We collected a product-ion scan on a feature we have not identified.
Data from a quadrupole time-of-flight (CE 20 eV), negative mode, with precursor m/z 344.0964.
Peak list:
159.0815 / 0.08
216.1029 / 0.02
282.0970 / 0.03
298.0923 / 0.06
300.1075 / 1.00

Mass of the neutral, [M-H]- basis: 344.0964 + 1.0073 = 345.1037 Da
Candidates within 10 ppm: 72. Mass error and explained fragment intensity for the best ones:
C16H13F2N5O2 -0.2 ppm, 100%
C18H19NO4S +0.6 ppm, 100%
C10H15N7O7 +1.1 ppm, 100%
The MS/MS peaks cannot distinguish C18H19NO4S from C10H15N7O7. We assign C18H19NO4S (+0.6 ppm error, RDBE 10).
Given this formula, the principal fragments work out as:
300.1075 C17H18NO2S-, loss of carbon dioxide (CO2)
298.0923 C17H16NO2S-, loss of formic acid (or H2O + CO) (CH2O2)
282.0970 C17H16NOS-, loss of CH2O3
159.0815 C11H11O-, loss of C7H7NO3S
We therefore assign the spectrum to O=C(NCC1(CO)CCC1c1ccccc1)c1csc(C(=O)O)c1, a compound of formula C18H19NO4S.
